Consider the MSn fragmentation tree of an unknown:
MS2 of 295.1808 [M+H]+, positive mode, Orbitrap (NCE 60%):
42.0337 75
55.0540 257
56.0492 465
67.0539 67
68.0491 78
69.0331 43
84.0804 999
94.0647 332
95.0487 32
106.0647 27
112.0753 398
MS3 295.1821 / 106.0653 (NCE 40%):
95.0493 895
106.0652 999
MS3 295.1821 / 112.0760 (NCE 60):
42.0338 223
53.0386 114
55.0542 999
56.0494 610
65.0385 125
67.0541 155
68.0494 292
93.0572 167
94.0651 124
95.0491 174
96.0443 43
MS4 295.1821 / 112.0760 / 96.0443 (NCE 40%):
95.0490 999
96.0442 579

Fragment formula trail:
C19H23N2O+, minus C12H15NO gives C7H8N+
C19H23N2O+, minus C13H13N gives C6H10NO+, minus CH4 gives C5H6NO+
Predicted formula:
C19H22N2O
Any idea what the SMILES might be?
O=C(Nc1ccccc1Cc1ccccc1)C1CCNCC1
Common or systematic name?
N-(2-benzylphenyl)piperidine-4-carboxamide
